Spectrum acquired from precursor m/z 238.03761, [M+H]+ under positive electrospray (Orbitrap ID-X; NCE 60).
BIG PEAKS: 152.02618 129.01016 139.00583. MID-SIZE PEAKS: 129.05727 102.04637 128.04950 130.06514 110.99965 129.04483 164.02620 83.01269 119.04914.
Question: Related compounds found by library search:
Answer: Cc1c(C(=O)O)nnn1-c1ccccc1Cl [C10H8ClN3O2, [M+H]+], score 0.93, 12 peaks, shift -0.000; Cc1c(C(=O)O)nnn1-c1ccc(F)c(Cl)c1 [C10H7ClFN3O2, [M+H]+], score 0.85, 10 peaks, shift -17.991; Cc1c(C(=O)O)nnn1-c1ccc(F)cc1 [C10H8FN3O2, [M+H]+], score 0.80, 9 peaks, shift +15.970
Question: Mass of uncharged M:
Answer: 237.0305
Question: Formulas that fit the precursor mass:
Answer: C10H8ClN3O2 (-0.7 ppm), C7H11NO6S (-1.6 ppm), C8H4FN5O3 (+2.2 ppm), C8H12FNO2S2 (+4.2 ppm), C5H11ClF3N3S (-4.6 ppm); 10 CHNOPSFCl formulas within 5 ppm
Question: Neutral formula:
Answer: C10H8ClN3O2
Question: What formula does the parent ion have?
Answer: C10H9ClN3O2+
Question: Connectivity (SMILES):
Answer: Cc1c(C(=O)O)nnn1-c1cccc(Cl)c1
